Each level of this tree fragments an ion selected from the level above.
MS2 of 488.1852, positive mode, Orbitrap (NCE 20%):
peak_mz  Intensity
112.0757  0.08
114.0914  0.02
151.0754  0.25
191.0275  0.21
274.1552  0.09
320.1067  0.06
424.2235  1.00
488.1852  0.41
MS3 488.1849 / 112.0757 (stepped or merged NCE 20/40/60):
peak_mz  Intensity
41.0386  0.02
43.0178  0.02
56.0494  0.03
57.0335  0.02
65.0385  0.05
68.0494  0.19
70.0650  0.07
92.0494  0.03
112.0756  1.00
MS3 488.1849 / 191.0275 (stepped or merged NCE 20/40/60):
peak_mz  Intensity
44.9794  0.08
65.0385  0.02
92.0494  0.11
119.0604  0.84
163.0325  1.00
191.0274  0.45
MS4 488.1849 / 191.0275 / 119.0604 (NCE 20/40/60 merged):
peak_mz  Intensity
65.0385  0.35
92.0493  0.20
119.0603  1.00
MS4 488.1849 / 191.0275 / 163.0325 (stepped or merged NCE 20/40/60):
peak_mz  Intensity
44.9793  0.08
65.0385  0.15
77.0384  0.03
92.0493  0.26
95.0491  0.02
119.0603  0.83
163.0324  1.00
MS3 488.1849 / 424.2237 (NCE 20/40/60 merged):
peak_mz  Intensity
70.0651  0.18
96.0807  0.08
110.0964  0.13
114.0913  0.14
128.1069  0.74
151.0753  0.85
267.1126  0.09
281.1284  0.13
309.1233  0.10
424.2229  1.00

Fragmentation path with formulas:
C24H30N3O6S+, minus C18H20N2O5S gives C6H10NO+
C24H30N3O6S+, minus C15H23NO5 gives C9H7N2OS+, minus C2OS gives C7H7N2+
C24H30N3O6S+, minus C15H23NO5 gives C9H7N2OS+, minus CO gives C8H7N2S+
1. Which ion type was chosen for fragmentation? [M+H]+
2. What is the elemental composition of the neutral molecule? C24H29N3O6S
3. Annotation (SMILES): c1(OC)cc(CS(=O)(=O)c2nc3ccccc3n2CC(=O)N2CC(C)OC(C)C2)cc(OC)c1
